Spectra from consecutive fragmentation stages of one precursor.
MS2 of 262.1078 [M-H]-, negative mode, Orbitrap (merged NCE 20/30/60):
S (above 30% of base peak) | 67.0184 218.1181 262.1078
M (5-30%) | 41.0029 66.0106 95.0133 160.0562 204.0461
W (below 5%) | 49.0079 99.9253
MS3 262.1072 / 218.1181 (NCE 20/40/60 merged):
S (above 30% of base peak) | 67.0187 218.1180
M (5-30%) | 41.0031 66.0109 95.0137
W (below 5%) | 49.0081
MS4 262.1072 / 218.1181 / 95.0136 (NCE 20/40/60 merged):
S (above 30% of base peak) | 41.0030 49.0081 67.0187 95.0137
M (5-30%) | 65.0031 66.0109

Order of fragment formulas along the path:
C14H16NO4-, minus CO2 gives C13H16NO2-, minus C8H13N gives C5H3O2-
1. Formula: C14H17NO4
2. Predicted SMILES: C12CCCCC1CC(C(=O)O)N2C(=O)c1ccco1
